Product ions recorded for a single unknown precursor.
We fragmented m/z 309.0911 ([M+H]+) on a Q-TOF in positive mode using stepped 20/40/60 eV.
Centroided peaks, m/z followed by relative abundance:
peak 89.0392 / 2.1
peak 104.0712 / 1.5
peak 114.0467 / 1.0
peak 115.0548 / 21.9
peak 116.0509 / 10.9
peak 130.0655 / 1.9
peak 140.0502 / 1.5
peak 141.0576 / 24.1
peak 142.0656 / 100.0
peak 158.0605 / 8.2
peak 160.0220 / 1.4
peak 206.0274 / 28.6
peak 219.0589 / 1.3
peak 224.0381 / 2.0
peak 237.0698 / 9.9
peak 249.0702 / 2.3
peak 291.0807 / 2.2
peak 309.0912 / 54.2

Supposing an [M+H]+ ion, M works out to 309.0911 - 1.0073 = 308.0838 Da.
Taking C14H16N2O4S from the 62 candidates at 10 ppm (+2.4 ppm error, RDBE 8).
Proposed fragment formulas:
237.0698 C11H13N2O2S+, loss of C3H4O2
206.0274 C10H8NO2S+, loss of C4H9NO2
142.0656 C10H8N+, loss of C4H9NO4S
Fragment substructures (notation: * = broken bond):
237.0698 *N(C)S(=O)(=O)c1c(C)ccc2cccnc12
206.0274 *S(=O)(=O)c1c(C)ccc2cccnc12
142.0656 *c1c(C)ccc2cccnc12
Pretty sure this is Cc1ccc2cccnc2c1S(=O)(=O)N(C)CCC(=O)O - formula checks out as C14H16N2O4S.
